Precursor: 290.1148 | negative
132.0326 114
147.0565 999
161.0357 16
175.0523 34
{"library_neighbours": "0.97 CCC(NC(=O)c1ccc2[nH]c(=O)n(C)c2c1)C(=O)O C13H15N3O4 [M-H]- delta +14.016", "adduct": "[M-H]-", "candidate_formulas": "C14H17N3O4 (+0.6 ppm), C13H22ClNO4 (-5.7 ppm), C14H20ClF2NO (+6.6 ppm), C13H20F2NO2P (+7.2 ppm), C12H16F3N3O2 (+9.0 ppm); 24 CHNOPSFCl formulas within 10 ppm", "formula": "C14H17N3O4", "precursor_ion": "C14H16N3O4-", "fragments": "175.0523 C9H7N2O2-, 147.0565 C8H7N2O-, 132.0326 C7H4N2O-", "smiles": "CC(C)C(NC(=O)c1ccc2[nH]c(=O)n(C)c2c1)C(=O)O", "instrument": "Bruker timsTOF Pro 2", "collision_energy": "40 eV", "ccs": "187.7"}
